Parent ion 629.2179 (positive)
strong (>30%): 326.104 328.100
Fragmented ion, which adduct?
[2M+Na]+
Elemental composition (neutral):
C16H18ClN3O
Instrument:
Bruker timsTOF Pro 2
Energy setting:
20 eV
CCS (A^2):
256.9
